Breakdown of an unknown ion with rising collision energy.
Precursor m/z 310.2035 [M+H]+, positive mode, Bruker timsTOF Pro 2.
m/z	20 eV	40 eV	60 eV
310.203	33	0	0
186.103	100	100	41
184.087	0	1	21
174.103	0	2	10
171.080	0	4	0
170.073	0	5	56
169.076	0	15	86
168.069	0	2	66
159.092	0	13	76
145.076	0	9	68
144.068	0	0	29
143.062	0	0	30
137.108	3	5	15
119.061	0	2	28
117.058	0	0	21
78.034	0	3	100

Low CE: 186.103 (C11H12N3+) most intense. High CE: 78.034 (C5H4N+) most intense.
Major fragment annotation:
186.103 C11H12N3+, 184.087 C11H10N3+, 174.103 C10H12N3+, 170.073 C10H8N3+, 169.076 C11H9N2+, 168.069 C11H8N2+, 159.092 C10H11N2+, 145.076 C9H9N2+
Deduce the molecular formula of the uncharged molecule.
C18H23N5
Candidate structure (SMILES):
Cc1nn(-c2ccccn2)c(C)c1CN1CCCC(CC#N)C1
Exam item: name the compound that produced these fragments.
2-(1-{[3,5-dimethyl-1-(pyridin-2-yl)-1H-pyrazol-4-yl]methyl}piperidin-3-yl)acetonitrile
